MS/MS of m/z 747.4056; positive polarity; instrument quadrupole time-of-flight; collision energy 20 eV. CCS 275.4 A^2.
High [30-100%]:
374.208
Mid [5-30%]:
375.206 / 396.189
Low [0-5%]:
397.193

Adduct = [2M+H]+
Neutral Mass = 373.2002
Formula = C20H27N3O4
Fragments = 374.208 C20H28N3O4+
Rdbe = 9
